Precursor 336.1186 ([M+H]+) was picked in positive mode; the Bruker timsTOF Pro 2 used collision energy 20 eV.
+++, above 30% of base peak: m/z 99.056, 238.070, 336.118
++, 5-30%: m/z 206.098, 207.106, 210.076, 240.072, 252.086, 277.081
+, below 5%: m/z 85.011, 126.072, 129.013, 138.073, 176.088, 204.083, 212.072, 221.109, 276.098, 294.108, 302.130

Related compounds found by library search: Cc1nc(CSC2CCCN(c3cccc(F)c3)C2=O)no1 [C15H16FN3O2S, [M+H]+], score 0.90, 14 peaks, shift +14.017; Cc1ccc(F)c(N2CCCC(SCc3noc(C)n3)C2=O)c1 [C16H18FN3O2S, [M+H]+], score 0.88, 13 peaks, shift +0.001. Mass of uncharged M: 335.1104. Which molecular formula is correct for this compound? C16H18FN3O2S. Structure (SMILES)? Cc1nc(CSC2CCCN(c3ccc(F)cc3C)C2=O)no1.
